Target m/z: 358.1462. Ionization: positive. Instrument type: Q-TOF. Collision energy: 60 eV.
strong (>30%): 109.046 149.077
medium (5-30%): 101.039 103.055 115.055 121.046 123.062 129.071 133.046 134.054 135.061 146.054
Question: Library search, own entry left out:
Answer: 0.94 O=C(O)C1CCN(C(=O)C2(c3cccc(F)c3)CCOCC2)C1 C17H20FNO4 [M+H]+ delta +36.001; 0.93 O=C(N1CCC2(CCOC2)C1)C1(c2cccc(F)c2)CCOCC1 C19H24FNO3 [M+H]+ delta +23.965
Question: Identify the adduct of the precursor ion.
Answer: [M+H]+
Question: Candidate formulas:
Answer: C15H23F4NO2S (+1.0 ppm), C12H25ClFN5O2S (-3.4 ppm), C20H20FNO4 (+3.6 ppm), C13H23N7OS2 (-4.6 ppm), C18H20FN5S (-9.6 ppm); 71 CHNOPSFCl formulas within 10 ppm
Question: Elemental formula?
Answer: C20H20FNO4
Question: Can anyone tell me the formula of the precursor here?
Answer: C20H21FNO4+
Question: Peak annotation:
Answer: 149.077 C10H10F+, 146.054 C10H7F+, 135.061 C9H8F+, 134.054 C9H7F+, 133.046 C9H6F+, 123.062 C8H8F+, 121.046 C8H6F+, 109.046 C7H6F+
Question: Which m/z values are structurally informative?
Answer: 109.046 = fluorobenzyl
Question: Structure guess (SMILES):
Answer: O=C(Nc1cccc2c1OCCO2)C1(c2cccc(F)c2)CCOCC1
